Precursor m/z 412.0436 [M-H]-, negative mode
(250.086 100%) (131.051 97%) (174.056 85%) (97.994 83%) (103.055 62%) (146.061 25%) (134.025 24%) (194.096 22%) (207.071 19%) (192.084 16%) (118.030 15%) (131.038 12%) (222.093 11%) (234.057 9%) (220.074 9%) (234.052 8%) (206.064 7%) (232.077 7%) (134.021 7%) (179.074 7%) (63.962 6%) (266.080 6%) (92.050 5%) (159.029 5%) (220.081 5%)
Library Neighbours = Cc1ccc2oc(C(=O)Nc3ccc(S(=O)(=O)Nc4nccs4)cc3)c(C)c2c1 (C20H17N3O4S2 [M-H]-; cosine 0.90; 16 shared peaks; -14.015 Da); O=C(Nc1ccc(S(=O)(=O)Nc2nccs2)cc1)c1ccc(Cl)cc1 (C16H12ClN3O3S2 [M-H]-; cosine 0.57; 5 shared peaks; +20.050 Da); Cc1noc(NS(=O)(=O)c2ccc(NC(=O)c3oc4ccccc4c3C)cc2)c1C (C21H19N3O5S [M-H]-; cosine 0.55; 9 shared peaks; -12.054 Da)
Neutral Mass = 413.0504
Formula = C19H15N3O4S2
Smiles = Cc1c(C(=O)Nc2ccc(S(=O)(=O)Nc3nccs3)cc2)oc2ccccc12
Instrument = Bruker timsTOF Pro 2
Collision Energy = 60 eV
Ccs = 218.7
